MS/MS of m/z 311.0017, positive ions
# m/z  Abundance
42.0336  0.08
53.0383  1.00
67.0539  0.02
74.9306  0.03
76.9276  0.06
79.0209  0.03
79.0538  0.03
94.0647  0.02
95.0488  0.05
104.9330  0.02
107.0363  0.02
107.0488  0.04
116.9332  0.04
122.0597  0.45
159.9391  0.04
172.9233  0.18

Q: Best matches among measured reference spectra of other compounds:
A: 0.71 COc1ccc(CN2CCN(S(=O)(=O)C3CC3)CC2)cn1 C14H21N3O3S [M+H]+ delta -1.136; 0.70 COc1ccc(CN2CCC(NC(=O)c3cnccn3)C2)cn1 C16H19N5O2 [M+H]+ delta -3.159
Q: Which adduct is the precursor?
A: [M+H]+
Q: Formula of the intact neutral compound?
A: C12H11BrN2O3
Q: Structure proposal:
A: CC(=NNC(=O)c1ccc(Br)o1)c1ccc(C)o1
Q: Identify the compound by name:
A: 5-bromo-N'-[(1E)-1-(5-methylfuran-2-yl)ethylidene]furan-2-carbohydrazide
Q: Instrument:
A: Orbitrap ID-X
Q: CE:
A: NCE 60%
